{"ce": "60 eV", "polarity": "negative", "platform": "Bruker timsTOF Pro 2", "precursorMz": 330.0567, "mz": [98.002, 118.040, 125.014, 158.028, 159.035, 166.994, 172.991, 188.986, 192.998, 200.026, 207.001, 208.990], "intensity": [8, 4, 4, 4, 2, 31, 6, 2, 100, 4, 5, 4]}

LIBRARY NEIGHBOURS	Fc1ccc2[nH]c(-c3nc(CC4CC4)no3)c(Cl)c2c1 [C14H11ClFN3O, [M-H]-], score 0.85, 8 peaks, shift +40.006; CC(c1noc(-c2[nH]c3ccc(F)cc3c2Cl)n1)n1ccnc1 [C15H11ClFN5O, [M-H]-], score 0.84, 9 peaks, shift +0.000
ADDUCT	[M-H]-
NEUTRAL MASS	331.0636
FORMULA	C15H11ClFN5O
GROUPS	benzene ring; indole; pyrazole; aryl fluoride; aryl chloride
SMILES	Cn1nccc1Cc1noc(-c2[nH]c3ccc(F)cc3c2Cl)n1
NAME	3-chloro-5-fluoro-2-{3-[(1-methyl-1H-pyrazol-5-yl)methyl]-1,2,4-oxadiazol-5-yl}-1H-indole
